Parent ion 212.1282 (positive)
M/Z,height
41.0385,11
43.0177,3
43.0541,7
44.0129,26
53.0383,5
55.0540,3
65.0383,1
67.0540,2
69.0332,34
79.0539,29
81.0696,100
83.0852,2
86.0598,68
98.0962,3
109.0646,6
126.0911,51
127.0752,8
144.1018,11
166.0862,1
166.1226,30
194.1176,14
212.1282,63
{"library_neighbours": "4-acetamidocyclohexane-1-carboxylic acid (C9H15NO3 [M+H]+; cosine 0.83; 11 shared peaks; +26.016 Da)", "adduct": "[M+H]+", "formula": "C11H17NO3", "precursor_ion": "C11H18NO3+", "fragments": "194.1176 C11H16NO2+; 166.1226 C10H16NO+; 126.0911 C7H12NO+; 86.0598 C4H8NO+; 81.0696 C6H9+; 79.0539 C6H7+; 69.0332 C4H5O+; 44.0129 CH2NO+", "rdbe": "4", "smiles": "C(=O)(NC1CCC(C(=O)O)CC1)C1CC1", "instrument": "Orbitrap ID-X", "collision_energy": "NCE 20/30/60 merged"}
